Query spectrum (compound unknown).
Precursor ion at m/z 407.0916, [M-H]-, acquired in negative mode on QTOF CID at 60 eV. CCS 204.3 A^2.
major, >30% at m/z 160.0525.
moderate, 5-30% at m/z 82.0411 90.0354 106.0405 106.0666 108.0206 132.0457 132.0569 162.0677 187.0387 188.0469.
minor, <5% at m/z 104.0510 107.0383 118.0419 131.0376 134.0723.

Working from [M-H]-: M = 407.0916 + 1.0073 = 408.0989 Da.
Accurate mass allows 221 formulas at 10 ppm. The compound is C21H17ClN4O3 (-0.1 ppm, 15 rings plus double bonds).
Interpretation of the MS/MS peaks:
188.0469 C9H6N3O2-, loss of C12H10ClNO
162.0677 C8H8N3O-, loss of C13H8ClNO2
160.0525 C8H6N3O-, loss of C13H10ClNO2
132.0569 C7H6N3-, loss of C14H10ClNO3
132.0457 C8H6NO-, loss of C13H10ClN3O2
106.0405 C5H4N3-, loss of C16H12ClNO3
90.0354 C6H4N-, loss of C15H12ClN3O3
Substructures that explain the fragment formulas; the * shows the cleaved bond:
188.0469 *C(=O)Cc1c(C)[nH]c2ccnn2c1=O
162.0677 *Cc1c(C)[nH]c2ccnn2c1=O
160.0525 *Cc1c(C)[nH]c2ccnn2c1=O
132.0457 *CC(=O)Nc1ccc(*)cc1
Verdict: Cc1[nH]c2ccnn2c(=O)c1CC(=O)Nc1ccc(Oc2ccccc2Cl)cc1 (formula C21H17ClN4O3).
